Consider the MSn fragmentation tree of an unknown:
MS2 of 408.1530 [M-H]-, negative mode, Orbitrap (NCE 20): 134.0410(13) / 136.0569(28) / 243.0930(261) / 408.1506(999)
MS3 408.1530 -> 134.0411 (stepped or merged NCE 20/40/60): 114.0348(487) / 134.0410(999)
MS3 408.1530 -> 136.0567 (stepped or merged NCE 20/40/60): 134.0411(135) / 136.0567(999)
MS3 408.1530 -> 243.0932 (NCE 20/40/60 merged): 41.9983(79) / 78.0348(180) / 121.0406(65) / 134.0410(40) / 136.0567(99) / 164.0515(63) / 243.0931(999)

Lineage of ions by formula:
C23H20F2N3O2- -(C15H15FN2O2)-> C8H5FN-
C23H20F2N3O2- -(C15H13FN2O2)-> C8H7FN-
formula: C23H21F2N3O2
smiles: Fc1ccc(CNC(=O)c2cncc(C(=O)NCc3ccc(F)c(C)c3)c2)cc1C
